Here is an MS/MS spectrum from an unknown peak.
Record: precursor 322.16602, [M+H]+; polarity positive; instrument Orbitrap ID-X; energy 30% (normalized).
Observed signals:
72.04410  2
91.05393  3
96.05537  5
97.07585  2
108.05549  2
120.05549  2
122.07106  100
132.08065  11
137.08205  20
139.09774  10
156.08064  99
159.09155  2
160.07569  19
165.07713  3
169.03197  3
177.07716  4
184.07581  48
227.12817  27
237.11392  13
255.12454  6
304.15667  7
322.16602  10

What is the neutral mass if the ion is [M+H]+? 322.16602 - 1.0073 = 321.1587 Da.
Candidate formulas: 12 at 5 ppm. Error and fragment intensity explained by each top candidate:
C18H19N5O -0.7 ppm, 99%
C10H23N7O3S +1.4 ppm, 86%
C10H21ClFN9 -1.6 ppm, 90%
C15H20FN5O2 -4.2 ppm, 99%
Fragment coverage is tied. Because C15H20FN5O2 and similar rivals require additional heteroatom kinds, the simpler C18H19N5O is chosen (-0.7 ppm; RDBE 12).
Subformula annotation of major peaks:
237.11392 C14H13N4+, loss of C4H7NO
227.12817 C13H15N4+, loss of C5H5NO
184.07581 C12H10NO+, loss of C6H10N4
160.07569 C10H10NO+, loss of C8H10N4
156.08064 C11H10N+, loss of C7H10N4O
137.08205 C6H9N4+, loss of C12H11NO
122.07106 C6H8N3+, loss of C12H12N2O
So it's C(CNC(=O)C(c1ccccc1)n1cccc1)Nc1ncccn1, which fits C18H19N5O.
